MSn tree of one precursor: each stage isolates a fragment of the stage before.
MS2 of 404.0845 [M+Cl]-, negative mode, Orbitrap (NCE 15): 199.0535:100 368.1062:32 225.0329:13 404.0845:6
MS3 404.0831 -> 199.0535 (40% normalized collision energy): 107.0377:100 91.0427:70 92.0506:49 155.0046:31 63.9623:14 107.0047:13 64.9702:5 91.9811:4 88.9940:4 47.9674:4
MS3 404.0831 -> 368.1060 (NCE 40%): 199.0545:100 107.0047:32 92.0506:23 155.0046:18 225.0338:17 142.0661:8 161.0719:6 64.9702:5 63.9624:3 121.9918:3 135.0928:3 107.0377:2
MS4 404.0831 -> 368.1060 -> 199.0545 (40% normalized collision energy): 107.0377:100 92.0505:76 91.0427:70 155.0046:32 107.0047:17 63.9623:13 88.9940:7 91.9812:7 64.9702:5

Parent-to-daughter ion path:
C19H19ClN3O3S- -(ClH)-> C19H18N3O3S- -(C11H7NO)-> C8H11N2O2S-
FORMULA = C19H19N3O3S
SMILES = CCNS(=O)(=O)c1ccc(NC(=O)Nc2cccc3ccccc23)cc1
